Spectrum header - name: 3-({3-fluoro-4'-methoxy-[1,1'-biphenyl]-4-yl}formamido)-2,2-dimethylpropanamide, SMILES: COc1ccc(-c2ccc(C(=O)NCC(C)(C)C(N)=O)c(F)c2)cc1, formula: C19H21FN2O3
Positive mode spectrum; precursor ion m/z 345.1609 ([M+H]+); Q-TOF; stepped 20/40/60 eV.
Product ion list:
-----
229.067 ; intensité 100,
328.135 ; intensité 36,
186.049 ; intensité 20,
158.053 ; intensité 13,
300.140 ; intensité 12,
201.072 ; intensité 11,
170.054 ; intensité 8,
214.044 ; intensité 5,
156.082 ; intensité 4
-----
Collision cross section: 187.1
